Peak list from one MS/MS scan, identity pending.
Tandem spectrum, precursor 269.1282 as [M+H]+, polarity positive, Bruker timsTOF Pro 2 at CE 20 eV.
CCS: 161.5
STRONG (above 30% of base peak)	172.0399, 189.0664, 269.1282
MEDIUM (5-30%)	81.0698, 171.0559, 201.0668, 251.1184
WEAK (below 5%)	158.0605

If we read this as [M+H]+, the neutral should be 269.1282 - 1.0073 = 268.1209 Da.
Note: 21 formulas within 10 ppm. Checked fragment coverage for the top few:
C16H16N2O2 -0.9 ppm, 100%
C7H18FN6O2P -1.4 ppm, 100%
C8H18ClFN6O -2.0 ppm, 100%
Coverage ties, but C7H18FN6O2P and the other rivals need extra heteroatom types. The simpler C16H16N2O2 is right (-0.9 ppm; RDBE 10).
Annotated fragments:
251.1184 C16H15N2O+, loss of water (H2O)
201.0668 C11H9N2O2+, loss of C5H8
189.0664 C10H9N2O2+, loss of C6H8
172.0399 C10H6NO2+, loss of C6H11N
171.0559 C10H7N2O+, loss of C6H10O
81.0698 C6H9+, loss of C10H8N2O2
Suggested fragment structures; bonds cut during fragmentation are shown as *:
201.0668 *CNC(=O)c1cc2ccccc2[nH]c1=O
189.0664 *NC(=O)c1cc2ccccc2[nH]c1=O
172.0399 *C(=O)c1cc2ccccc2[nH]c1=O
81.0698 *CC1C2CCC12
What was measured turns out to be C1CC2C1C2CNC(=O)c1cc2ccccc2[nH]c1=O, i.e. C16H16N2O2.
